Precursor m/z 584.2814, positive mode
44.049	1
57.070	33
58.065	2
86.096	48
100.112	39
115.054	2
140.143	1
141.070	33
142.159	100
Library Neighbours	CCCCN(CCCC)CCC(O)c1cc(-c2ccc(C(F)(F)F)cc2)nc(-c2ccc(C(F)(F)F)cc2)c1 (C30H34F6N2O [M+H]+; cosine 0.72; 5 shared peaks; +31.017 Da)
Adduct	[M+H]+
Formula	C33H43Cl2N3O2
Fragments	142.159 C9H20N+; 100.112 C6H14N+; 86.096 C5H12N+
Groups	amide; tertiary amine; benzene ring; piperazine; aryl chloride
Smiles	CC(C)CN(CC(=O)N1CCN(CC(OCc2ccc3ccccc3c2)c2ccc(Cl)cc2Cl)CC1)CC(C)C
Instrument	Orbitrap ID-X
Collision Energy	NCE 60
